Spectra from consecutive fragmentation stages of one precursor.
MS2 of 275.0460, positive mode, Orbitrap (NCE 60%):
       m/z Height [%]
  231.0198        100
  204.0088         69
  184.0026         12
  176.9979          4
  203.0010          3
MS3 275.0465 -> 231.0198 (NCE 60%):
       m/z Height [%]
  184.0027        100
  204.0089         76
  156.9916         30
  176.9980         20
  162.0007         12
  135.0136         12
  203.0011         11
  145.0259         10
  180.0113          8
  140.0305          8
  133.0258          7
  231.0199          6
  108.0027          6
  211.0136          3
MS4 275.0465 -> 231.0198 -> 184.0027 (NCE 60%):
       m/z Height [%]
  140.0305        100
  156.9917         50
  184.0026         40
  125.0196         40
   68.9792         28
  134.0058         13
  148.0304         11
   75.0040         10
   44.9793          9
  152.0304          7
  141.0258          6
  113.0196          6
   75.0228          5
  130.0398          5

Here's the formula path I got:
C11H10F3N2OS+ -(C2H4O)-> C9H6F3N2S+ -(CH2FN)-> C8H4F2NS+
Which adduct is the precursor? [M+H]+. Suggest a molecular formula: C11H9F3N2OS. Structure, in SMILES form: OC1CN(c2nc3cc(C(F)(F)F)ccc3s2)C1.
